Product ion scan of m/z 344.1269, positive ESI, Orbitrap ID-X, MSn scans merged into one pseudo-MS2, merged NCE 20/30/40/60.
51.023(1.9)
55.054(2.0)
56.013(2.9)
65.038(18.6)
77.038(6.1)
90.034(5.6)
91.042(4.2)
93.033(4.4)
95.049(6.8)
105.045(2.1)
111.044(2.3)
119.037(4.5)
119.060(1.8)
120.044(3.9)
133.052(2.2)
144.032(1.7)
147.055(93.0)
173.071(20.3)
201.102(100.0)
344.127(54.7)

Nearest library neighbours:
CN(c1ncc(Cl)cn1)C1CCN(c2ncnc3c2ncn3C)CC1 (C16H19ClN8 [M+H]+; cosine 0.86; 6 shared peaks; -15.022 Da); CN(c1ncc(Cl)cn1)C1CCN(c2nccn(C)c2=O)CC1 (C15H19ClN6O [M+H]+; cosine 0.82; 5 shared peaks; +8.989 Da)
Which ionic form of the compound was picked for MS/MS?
[M+H]+
Which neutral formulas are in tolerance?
C17H17F4NO2 (+0.2 ppm), C17H18ClN5O (-1.1 ppm), C16H22ClNO5 (+2.8 ppm); 34 CHNOPSFCl formulas within 5 ppm
Best-fit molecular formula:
C17H18ClN5O
Which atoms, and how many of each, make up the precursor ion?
C17H19ClN5O+
Predicted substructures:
benzene ring; piperidine; pyrimidine; aryl chloride
Assigned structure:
CN(c1ncc(Cl)cn1)C1CCN(c2nc3ccccc3o2)CC1
What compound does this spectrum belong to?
N-[1-(1,3-benzoxazol-2-yl)piperidin-4-yl]-5-chloro-N-methylpyrimidin-2-amine
